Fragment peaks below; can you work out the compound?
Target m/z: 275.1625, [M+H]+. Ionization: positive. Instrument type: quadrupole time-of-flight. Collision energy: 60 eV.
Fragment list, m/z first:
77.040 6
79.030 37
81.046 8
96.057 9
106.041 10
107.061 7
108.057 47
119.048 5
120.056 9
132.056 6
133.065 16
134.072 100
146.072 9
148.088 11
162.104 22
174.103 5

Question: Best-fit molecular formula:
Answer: C13H18N6O
Question: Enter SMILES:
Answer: COCc1n[nH]c(C2CCCCN2c2ncccn2)n1
